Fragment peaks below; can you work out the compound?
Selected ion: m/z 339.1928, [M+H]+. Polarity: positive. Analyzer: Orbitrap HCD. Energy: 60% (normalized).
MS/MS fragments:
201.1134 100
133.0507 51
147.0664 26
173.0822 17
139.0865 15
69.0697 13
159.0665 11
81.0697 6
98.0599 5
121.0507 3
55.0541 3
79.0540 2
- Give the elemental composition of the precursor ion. C18H23N6O+
- Can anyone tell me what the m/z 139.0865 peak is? C7H11N2O+
- Deduce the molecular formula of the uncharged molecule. C18H22N6O
- Which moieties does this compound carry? aniline nitrogen; nitrile; piperidine; pyrimidine
- 2D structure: c1(C)c(C)nc(C)nc1OCC1CCN(c2nccc(C#N)n2)CC1
